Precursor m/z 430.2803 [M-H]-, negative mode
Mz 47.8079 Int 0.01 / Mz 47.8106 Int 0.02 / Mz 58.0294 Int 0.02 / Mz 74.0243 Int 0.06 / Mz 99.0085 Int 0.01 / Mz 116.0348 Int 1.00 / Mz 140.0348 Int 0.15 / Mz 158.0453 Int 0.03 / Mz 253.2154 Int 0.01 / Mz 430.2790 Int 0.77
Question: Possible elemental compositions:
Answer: C21H36F3N5O (+0.9 ppm), C22H41NO7 (-1.7 ppm), C18H37F4N5O2 (-1.8 ppm); 18 CHNOPSFCl formulas within 5 ppm
Question: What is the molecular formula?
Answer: C22H41NO7
Question: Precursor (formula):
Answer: C22H40NO7-
Question: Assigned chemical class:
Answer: Fatty Acyls / Fatty acids and conjugates
Question: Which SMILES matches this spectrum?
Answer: CC(=O)OC(C(O)C=CCCCCCCC(O)CCCCCC)C(O)C(N)C(=O)O
Question: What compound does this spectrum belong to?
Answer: Fumifungin
Question: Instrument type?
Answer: Orbitrap ID-X
Question: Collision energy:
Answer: NCE 20%
